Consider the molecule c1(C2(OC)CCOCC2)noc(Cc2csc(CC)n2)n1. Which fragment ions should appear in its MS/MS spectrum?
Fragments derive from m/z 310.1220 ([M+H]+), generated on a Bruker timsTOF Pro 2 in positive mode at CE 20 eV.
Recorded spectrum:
248.086; 100
278.097; 79
115.076; 23
126.038; 17
154.033; 7
125.072; 4
85.066; 4
83.050; 3
CCS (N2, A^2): 173.2
